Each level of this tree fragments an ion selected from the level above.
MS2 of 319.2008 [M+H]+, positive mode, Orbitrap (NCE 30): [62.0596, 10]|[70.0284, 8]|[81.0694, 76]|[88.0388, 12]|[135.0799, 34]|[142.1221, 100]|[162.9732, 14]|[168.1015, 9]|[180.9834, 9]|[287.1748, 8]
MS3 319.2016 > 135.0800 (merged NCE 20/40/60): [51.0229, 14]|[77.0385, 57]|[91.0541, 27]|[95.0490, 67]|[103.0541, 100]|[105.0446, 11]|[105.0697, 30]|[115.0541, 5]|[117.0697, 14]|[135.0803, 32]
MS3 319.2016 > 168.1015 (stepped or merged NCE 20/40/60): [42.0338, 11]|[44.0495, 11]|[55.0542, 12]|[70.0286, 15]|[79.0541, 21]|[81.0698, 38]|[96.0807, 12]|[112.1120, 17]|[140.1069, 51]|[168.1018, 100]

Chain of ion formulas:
C18H27N2O3+ -(C9H16N2O2)-> C9H11O+
C18H27N2O3+ -(C9H13NO)-> C9H14NO2+
State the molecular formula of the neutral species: C18H26N2O3. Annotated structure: c1ccc(C(COC)NC(=O)N2CCOCC3(CCC3)C2)cc1.
